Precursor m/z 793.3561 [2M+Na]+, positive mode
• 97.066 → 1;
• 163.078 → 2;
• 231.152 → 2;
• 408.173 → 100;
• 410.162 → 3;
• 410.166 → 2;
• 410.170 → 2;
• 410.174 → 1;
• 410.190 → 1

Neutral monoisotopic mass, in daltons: 385.1824. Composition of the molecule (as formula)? C21H27N3O2S. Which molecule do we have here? N-benzyl-1-({methyl[(thiophen-3-yl)methyl]carbamoyl}methyl)piperidine-4-carboxamide. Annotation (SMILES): C(C(=O)N(C)Cc1ccsc1)N1CCC(C(=O)NCc2ccccc2)CC1. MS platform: Bruker timsTOF Pro 2. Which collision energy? 60 eV.
